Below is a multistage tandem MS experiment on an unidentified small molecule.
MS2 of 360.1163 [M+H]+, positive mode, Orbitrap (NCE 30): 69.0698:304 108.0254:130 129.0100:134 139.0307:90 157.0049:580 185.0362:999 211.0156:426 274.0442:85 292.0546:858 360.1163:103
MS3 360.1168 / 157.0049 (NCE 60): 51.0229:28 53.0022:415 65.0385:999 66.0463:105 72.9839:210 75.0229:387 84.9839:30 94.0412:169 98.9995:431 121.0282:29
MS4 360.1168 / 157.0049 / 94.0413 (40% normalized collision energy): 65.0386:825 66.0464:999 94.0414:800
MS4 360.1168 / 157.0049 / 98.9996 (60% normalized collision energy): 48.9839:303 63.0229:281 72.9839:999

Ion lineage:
C17H21ClF2NO3+, minus C10H15F2NO gives C7H6ClO2+, minus CClO gives C6H6O+
C17H21ClF2NO3+, minus C10H15F2NO gives C7H6ClO2+, minus C2H2O2 gives C5H4Cl+
What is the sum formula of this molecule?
C17H20ClF2NO3
Write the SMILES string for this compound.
O=C(c1cc(Cl)c2c(c1)OCCCO2)N(CC(F)F)CC1CCC1
